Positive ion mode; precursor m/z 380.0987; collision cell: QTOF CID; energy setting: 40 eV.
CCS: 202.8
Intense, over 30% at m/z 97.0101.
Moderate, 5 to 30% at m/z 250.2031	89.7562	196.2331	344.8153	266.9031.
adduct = [M+H]+
formula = C18H21NO4S2
fragments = 97.0101 C5H5S+
smiles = c1cccc(C(=O)N(Cc2cccs2)C2CCS(=O)(=O)C2)c1OCC
